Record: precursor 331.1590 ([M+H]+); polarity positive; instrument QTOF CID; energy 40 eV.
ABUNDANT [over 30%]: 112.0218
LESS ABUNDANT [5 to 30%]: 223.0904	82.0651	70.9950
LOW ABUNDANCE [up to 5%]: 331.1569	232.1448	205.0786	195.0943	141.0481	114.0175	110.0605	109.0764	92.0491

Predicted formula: C17H22N4OS. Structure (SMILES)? n1c(CN2CCC(C(=O)NCc3cccnc3)CC2)csc1C. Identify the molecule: 1-[(2-methyl-1,3-thiazol-4-yl)methyl]-N-[(pyridin-3-yl)methyl]piperidine-4-carboxamide.
